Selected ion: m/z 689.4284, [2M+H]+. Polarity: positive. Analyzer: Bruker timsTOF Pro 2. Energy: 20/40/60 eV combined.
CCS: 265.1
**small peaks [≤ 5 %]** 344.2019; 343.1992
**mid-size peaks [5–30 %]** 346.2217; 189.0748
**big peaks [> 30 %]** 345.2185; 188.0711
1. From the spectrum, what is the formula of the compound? C20H28N2O3
2. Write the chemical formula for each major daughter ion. 345.2185 C20H29N2O3+; 188.0711 C11H10NO2+
3. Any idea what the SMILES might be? CC(C)(C)C1CCN(C(=O)c2ccc3c(c2)CCCC(=O)N3)CCO1
